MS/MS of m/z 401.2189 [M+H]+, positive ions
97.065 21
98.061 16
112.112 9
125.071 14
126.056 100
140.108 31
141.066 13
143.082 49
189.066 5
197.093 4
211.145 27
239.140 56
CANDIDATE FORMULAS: C13H30ClFN8O3 (+0.7 ppm), C21H28N4O4 (+1.4 ppm), C9H25F5N10O2 (+8.5 ppm); 81 CHNOPSFCl formulas within 10 ppm
FORMULA: C21H28N4O4
GROUPS: amide; lactam; benzene ring; piperazine
NAME: 4-{3-[3-(4-ethoxyphenyl)-1,2,4-oxadiazol-5-yl]propanoyl}-3-(2-methylpropyl)piperazin-2-one
SMILES: CCOc1ccc(-c2noc(CCC(=O)N3CCNC(=O)C3CC(C)C)n2)cc1
INSTRUMENT: Bruker timsTOF Pro 2
COLLISION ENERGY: 40 eV
CCS: 207.3
